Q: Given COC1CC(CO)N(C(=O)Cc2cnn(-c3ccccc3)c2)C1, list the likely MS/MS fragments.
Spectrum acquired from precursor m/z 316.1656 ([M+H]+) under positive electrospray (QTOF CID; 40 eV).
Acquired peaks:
m/z          intensité
298.1556     2
185.0717     3
157.0767     100
156.0688     2
142.0537     2
132.1027     15
130.0658     9
128.0505     9
117.0585     3
114.0922     11
104.0504     2
100.0768     10
82.0664      11
CCS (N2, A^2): 179.6
